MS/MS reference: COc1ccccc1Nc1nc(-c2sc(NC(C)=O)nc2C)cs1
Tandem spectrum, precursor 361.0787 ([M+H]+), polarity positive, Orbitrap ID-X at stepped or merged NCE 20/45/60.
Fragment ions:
112.0215 0.924
128.9827 0.148
137.0168 0.108 (C6H5N2S+)
138.0246 0.429 (C6H6N2S+)
143.9937 0.123
154.0433 0.277
171.0046 0.493
186.0155 0.282
229.0433 0.162
262.0231 0.369
319.0683 0.752 (C14H15N4OS2+)
361.0786 1.000 (C16H17N4O2S2+)
